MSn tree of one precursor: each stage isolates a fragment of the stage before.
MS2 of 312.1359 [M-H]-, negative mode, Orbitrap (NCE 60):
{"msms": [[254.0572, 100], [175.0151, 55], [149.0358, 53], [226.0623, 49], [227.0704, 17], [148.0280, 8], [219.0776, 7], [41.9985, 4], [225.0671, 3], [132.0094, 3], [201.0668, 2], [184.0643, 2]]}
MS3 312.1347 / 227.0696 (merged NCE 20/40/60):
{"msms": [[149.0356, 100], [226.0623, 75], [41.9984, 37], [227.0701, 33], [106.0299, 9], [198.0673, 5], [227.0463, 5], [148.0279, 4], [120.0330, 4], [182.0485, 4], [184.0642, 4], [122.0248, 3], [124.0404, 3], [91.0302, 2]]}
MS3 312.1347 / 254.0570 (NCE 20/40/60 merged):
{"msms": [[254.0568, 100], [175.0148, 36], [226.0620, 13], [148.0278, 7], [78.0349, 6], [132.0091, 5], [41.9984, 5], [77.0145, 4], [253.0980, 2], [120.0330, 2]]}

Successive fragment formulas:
C17H18N3O3-, minus C5H9O gives C12H9N3O2-
C17H18N3O3-, minus C4H10 gives C13H8N3O3-
{"formula": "C17H19N3O3", "smiles": "COc1cc(NC(=O)c2cccnc2)ccc1NC(=O)C(C)C"}
